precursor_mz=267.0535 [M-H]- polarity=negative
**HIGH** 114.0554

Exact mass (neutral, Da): 268.0615
Composition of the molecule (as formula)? C12H13ClN2O3
Determine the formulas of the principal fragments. 114.0554 C5H8NO2-
Single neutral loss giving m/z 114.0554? C7H4ClNO
Write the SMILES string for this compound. O=C(O)C1CCCN1C(=O)Nc1cccc(Cl)c1
Instrument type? Orbitrap ID-X
Which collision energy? NCE 20%
